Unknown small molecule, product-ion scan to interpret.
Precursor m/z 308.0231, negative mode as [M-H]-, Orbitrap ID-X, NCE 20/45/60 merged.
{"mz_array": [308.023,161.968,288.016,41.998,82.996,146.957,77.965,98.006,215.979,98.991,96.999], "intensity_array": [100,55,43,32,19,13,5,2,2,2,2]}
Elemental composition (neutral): C11H13F2NO3S2
What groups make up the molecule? amide, sulfonamide, thiophene
Candidate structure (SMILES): O=C(NS(=O)(=O)c1ccsc1)C1CCCC(F)(F)C1
